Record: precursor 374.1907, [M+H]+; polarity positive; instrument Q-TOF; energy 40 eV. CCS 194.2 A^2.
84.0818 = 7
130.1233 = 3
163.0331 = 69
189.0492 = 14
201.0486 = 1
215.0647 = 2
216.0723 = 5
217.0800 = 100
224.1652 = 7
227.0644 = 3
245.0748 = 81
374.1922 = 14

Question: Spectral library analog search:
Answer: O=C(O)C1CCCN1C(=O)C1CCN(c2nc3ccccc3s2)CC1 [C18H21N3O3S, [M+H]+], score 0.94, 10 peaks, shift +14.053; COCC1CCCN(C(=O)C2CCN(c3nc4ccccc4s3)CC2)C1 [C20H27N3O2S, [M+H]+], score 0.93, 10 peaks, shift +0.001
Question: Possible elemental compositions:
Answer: C14H26F3N3O5 (+2.6 ppm), C20H27N3O2S (+2.7 ppm), C15H27F4N3OS (+6.2 ppm), C13H32N3O5PS (+9.1 ppm), C18H26F3N3S (+9.3 ppm); 67 CHNOPSFCl formulas within 10 ppm
Question: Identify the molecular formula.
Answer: C20H27N3O2S
Question: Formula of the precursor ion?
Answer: C20H28N3O2S+
Question: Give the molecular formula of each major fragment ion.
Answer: 245.0748 C13H13N2OS+; 224.1652 C13H22NO2+; 217.0800 C12H13N2S+; 216.0723 C12H12N2S+; 189.0492 C10H9N2S+; 163.0331 C8H7N2S+; 130.1233 C7H16NO+; 84.0818 C5H10N+
Question: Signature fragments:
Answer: 84.0818 = tetrahydropyridinium (piperidine type)
Question: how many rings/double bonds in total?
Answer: 9
Question: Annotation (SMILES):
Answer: c1ccc2sc(N3CCC(C(=O)N4CCC(OCC)CC4)CC3)nc2c1
